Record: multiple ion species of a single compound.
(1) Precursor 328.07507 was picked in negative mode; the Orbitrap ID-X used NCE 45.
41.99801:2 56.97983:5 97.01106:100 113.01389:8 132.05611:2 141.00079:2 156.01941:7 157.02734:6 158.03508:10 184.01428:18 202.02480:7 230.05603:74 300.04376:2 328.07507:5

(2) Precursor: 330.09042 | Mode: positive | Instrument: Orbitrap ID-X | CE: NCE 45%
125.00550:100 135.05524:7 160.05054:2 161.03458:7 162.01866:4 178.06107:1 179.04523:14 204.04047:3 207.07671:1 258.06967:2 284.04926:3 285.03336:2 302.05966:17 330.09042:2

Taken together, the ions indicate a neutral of 329.0823 from 328.07507 as [M-H]-; 329.0831 from 330.09042 as [M+H]+.
From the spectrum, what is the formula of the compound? C16H15N3O3S
Label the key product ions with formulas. from the [M-H]- precursor, 230.05603 C11H8N3O3-; 184.01428 C9H2N3O2-; 158.03508 C8H4N3O-; 113.01389 C7HN2-; 97.01106 C5H5S-
Elucidated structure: CCOC(=O)c1cnn2ccc(NC(=O)c3cc(C)cs3)cc12
